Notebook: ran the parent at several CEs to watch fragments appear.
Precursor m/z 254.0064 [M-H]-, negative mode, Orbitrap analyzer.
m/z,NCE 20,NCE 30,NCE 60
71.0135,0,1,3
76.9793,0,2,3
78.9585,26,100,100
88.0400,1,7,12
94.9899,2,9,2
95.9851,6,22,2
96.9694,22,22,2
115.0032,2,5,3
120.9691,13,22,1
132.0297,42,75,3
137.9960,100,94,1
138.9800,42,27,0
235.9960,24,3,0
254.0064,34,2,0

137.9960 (C2H5NO4P-) dominates at low energy and 78.9585 (O3P-) at high energy.
FRAGMENTS	235.9960 C6H7NO7P-; 137.9960 C2H5NO4P-; 132.0297 C4H6NO4-; 120.9691 C2H2O4P-; 96.9694 H2O4P-; 88.0400 C3H6NO2-; 78.9585 O3P-
FORMULA	C6H10NO8P
NAME	Sparfosic acid
SMILES	O=C(O)CC(NC(=O)CP(=O)(O)O)C(=O)O
REPORTED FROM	Arabidopsis thaliana
